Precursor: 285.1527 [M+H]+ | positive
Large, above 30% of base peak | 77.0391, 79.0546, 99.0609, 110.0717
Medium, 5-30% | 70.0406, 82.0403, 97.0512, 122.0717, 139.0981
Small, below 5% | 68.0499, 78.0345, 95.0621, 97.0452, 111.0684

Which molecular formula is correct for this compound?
C13H18F2N4O
Connectivity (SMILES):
O=C(NCc1nncn1C1CC1)C1CCCC(F)(F)C1
Identified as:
N-[(4-cyclopropyl-4H-1,2,4-triazol-3-yl)methyl]-3,3-difluorocyclohexane-1-carboxamide
Which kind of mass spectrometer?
Bruker timsTOF Pro 2
Collision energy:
60 eV
CCS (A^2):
163.4
